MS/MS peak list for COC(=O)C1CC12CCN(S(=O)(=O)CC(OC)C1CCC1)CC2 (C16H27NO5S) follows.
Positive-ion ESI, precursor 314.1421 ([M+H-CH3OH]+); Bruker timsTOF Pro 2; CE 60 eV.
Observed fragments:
Intense, >30%: m/z 79.055 [C6H7+], 81.070 [C6H9+], 109.067
Moderate, 5-30%: m/z 77.039 [C6H5+], 89.039 [C7H5+], 91.056 [C7H7+], 92.063 [C7H8+], 95.073 [C6H9N+], 108.081 [C7H10N+]
Faint, <5%: m/z 138.091 [C8H12NO+]
Collision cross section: 168.6
